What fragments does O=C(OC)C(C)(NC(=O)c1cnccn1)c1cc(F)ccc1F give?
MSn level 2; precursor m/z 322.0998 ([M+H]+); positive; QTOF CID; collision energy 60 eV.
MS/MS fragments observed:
> 30 %: 79.0304	119.0302	139.0366 | 5–30 %: 99.0242	109.0460	127.0364	141.0156	147.0360	156.0623	171.0624 | ≤ 5 %: 80.0388	81.0460	95.0620	107.0256
CCS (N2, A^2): 166.3
